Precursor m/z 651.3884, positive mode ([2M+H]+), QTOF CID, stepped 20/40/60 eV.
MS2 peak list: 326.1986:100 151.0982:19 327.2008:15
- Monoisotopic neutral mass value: 325.1903
- The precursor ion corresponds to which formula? C36H47N10O2+
- What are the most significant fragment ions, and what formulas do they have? 326.1986 C18H24N5O+; 151.0982 C7H11N4+
- formula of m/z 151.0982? C7H11N4+
- What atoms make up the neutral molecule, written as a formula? C18H23N5O
- Note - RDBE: 10
- Annotated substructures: amide, tertiary amine, benzene ring
- Output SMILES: c12ccccc1CC(N(C)C(=O)C1Cn3c(C)nnc3CN1C)C2
